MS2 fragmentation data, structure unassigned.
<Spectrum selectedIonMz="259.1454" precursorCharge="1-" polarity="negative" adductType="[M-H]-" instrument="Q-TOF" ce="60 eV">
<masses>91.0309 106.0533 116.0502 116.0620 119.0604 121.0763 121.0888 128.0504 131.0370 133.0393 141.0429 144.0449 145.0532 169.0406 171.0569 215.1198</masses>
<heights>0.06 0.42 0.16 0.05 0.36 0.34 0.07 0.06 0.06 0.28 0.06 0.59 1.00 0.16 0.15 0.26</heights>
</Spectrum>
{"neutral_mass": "260.1525", "precursor_ion": "C15H19N2O2-", "fragments": "145.0532 C9H7NO-, 144.0449 C9H6NO-, 121.0763 C7H9N2-, 119.0604 C7H7N2-, 106.0533 C6H6N2-", "formula": "C15H20N2O2", "rdbe": "7", "groups": "amide, lactam, benzene ring", "smiles": "C1(=O)CCc2cc(C(=O)NC(C)(C)CC)ccc2N1", "name": "N-(2-methylbutan-2-yl)-2-oxo-1,2,3,4-tetrahydroquinoline-6-carboxamide"}
